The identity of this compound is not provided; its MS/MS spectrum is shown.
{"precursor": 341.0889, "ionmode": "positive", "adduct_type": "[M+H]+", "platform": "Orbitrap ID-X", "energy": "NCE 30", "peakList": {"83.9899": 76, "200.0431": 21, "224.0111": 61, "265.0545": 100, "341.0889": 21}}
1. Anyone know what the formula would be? C17H16N4S2
2. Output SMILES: CCCSCc1nnc2sc(-c3ccc4ccccc4c3)nn12
